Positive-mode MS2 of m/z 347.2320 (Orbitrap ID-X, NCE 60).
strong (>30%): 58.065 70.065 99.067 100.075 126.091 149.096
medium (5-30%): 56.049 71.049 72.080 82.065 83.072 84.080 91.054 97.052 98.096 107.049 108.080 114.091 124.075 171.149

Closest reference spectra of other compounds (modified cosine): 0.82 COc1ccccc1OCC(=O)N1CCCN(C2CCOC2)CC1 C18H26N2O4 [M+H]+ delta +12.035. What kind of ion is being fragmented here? [M+H]+. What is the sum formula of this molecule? C20H30N2O3. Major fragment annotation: 149.096 C10H13O+; 126.091 C7H12NO+; 107.049 C7H7O+; 100.075 C5H10NO+; 99.067 C5H9NO+; 84.080 C5H10N+; 70.065 C4H8N+; 58.065 C3H8N+. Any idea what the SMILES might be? CC(C)c1ccc(OCC(=O)N2CCCN(C3CCOC3)CC2)cc1.
